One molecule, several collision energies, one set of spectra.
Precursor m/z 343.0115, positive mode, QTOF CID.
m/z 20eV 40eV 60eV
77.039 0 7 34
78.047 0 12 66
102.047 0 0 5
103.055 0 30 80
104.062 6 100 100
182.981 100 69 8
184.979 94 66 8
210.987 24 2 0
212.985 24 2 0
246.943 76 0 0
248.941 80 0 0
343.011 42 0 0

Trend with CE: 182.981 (C8H8Br+) dominant early, 104.062 (C8H8+) dominant late.
What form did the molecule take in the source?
[M+H]+
Assigned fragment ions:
246.943 C8H8BrO2S+, 182.981 C8H8Br+, 104.062 C8H8+, 103.055 C8H7+, 77.039 C6H5+
Identify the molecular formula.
C13H15BrN2O2S
Compound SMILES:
Cc1cc(C)n(S(=O)(=O)c2cc(C)c(Br)cc2C)n1
